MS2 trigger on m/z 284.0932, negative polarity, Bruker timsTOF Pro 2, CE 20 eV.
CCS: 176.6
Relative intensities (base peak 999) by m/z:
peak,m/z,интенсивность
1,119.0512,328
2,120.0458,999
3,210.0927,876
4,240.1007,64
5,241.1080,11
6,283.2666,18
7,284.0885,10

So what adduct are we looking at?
[M-H]-
Assigned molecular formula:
C16H15NO4
SMILES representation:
COc1ccc(CNC(=O)c2ccccc2)cc1C(=O)O
